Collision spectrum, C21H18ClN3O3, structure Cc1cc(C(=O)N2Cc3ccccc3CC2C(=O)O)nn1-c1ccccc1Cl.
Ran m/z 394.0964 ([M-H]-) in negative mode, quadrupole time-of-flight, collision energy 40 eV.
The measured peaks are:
81.047 8
92.049 4
116.050 4
126.012 27
130.067 6
155.061 51
157.075 7
158.061 7
191.038 87
197.072 3
238.099 100
314.134 4
CCS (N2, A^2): 198.0
